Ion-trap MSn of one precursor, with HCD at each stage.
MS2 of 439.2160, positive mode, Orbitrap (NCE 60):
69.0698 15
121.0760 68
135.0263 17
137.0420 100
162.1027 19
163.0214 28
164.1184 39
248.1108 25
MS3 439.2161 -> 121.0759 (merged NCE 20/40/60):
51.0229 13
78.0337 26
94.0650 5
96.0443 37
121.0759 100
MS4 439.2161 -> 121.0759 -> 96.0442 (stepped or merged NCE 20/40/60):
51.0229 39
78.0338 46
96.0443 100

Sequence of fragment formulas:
C24H31N4O2S+ -(C17H22N2O2S)-> C7H9N2+
{"adduct": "[M+H]+", "formula": "C24H30N4O2S", "smiles": "O=C(c1cc2c(s1)CCC(C(=O)N1CCN(c3ccccn3)CC1)C2)N1CCCCC1", "name": "1-[2-(PIPERIDINE-1-CARBONYL)-4,5,6,7-TETRAHYDRO-1-BENZOTHIOPHENE-5-CARBONYL]-4-(PYRIDIN-2-YL)PIPERAZINE"}
